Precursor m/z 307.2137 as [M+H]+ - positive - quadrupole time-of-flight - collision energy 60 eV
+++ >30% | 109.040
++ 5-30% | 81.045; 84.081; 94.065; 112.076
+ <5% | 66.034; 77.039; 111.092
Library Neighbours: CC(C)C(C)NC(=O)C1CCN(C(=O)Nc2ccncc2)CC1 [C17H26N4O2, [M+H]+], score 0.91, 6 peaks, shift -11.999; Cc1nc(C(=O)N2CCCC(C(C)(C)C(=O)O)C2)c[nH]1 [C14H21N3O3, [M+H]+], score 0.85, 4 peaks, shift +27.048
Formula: C16H26N4O2
Smiles: C(C)(C)C(C)NC(=O)C1CCN(C(=O)c2c[nH]c(C)n2)CC1
